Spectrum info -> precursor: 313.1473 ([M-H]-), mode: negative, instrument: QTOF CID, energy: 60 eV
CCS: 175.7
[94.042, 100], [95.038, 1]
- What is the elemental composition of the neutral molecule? C17H19FN4O
- Equivalents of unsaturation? 10
- Candidate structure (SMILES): CC1(Cc2ccc(F)cc2)CCCN1C(=O)Nc1ccnnc1
- What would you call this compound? 2-[(4-fluorophenyl)methyl]-2-methyl-N-(pyridazin-4-yl)pyrrolidine-1-carboxamide
